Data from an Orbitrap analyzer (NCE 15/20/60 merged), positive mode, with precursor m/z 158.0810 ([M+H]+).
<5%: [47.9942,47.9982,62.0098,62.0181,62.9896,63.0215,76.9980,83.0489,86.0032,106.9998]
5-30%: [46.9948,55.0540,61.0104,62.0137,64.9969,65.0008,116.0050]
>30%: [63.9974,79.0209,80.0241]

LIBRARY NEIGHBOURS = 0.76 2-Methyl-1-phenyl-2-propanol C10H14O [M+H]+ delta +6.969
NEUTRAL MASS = 157.0739
CANDIDATE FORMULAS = C7H11NO3 (-1.1 ppm)
FORMULA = C7H11NO3
PRECURSOR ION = C7H12NO3+
FRAGMENTS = 83.0489 C5H7O+, 55.0540 C4H7+
GROUPS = carboxylic acid; amide
SMILES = O=C(O)CNC(=O)C1CCC1
